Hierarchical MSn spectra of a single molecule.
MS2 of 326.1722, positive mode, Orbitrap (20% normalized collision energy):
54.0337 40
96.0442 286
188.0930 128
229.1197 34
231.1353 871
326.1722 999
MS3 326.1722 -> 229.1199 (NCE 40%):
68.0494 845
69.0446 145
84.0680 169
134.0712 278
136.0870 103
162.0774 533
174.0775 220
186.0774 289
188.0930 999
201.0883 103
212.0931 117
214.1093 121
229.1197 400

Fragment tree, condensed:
C16H20N7O+ -(C5H7NO)-> C11H13N6+
Question: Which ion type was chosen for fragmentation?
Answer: [M+H]+
Question: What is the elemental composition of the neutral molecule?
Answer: C16H19N7O
Question: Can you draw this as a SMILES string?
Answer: Cc1oncc1CN1CCN(c2cc(-n3cccn3)ncn2)CC1
